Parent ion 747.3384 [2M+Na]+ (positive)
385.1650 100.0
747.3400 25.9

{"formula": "C21H22N4O2", "precursor_ion": "C42H44N8NaO4+", "instrument": "Bruker timsTOF Pro 2", "collision_energy": "20 eV", "ccs": "285.9"}
